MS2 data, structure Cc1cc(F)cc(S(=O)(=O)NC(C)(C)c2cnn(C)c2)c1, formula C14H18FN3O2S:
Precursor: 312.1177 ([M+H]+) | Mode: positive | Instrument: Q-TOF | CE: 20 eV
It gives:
peaks <- data.frame(mz_values = c(83.0605, 123.0920, 173.0070, 230.0649, 312.1182),
  intensity_values = c(3, 100, 3, 15, 42),
  ann = c("C4H7N2+", "C7H11N2+", "C7H6FO2S+", "C10H13FNO2S+", "C14H19FN3O2S+"))
